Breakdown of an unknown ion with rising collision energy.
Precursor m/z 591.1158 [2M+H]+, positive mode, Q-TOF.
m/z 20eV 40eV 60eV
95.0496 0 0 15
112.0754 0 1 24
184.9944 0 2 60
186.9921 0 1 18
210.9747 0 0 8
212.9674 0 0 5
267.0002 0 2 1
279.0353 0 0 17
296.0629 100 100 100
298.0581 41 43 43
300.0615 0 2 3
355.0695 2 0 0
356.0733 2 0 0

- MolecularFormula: C13H14ClN3OS
- Structure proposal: O=C1CCCC(CNc2nc3cc(Cl)ccc3s2)N1
